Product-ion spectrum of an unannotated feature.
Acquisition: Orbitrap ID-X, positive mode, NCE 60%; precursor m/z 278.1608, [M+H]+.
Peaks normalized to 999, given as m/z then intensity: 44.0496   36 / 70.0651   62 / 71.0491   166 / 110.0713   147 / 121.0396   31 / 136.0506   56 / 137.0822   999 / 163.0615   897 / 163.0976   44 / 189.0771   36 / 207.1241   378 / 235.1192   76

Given [M+H]+, one obtains M = 278.1608 - 1.0073 = 277.1535 Da.
Filtering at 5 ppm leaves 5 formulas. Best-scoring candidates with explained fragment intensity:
C13H27NOS2 +0.4 ppm, 56%
C13H19N5O2 -1.3 ppm, 100%
C8H20ClN9 +1.8 ppm, 59%
C12H23NO6 +3.6 ppm, 9%
Since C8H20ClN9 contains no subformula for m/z 71.0491, and C13H19N5O2 yields C4H7O+, the latter is preferred.
Consensus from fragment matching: C13H19N5O2 (-1.3 ppm error, RDBE 7).
Annotated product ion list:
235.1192 C11H15N4O2+, loss of C2H5N
207.1241 C10H15N4O+, loss of C3H5NO
189.0771 C9H9N4O+, loss of C4H11NO
163.0976 C8H11N4+, loss of C5H9NO2
163.0615 C7H7N4O+, loss of C6H13NO
137.0822 C6H9N4+, loss of C7H11NO2
136.0506 C6H6N3O+, loss of C7H14N2O
71.0491 C4H7O+, loss of C9H13N5O
70.0651 C4H8N+, loss of C9H12N4O2
Q: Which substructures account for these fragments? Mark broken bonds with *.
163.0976 *c1cnc(N2CCNCC2)nc1
71.0491 *C1CCCO1
70.0651 *CCNCC*
Conclusion: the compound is O=C(Nc1cnc(N2CCNCC2)nc1)C1CCCO1, formula C13H19N5O2.
